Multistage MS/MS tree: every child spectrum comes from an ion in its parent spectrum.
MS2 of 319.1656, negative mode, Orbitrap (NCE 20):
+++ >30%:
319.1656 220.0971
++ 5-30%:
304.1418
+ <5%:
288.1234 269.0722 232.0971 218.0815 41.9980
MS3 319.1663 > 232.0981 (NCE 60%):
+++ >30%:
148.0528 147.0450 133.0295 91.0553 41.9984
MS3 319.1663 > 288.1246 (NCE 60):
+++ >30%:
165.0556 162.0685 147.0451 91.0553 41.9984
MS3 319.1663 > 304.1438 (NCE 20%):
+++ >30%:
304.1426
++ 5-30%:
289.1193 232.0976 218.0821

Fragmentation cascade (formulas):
C17H23N2O4- -(C4H9NO)-> C13H14NO3-
C17H23N2O4- -(CH5N)-> C16H18NO4-
C17H23N2O4- -(CH3)-> C16H20N2O4-
Adduct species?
[M-H]-
Molecular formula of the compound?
C17H24N2O4
2D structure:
C(CNC(=O)c1cc(CC=C)c(OC)c(OC)c1)CC(=O)NC
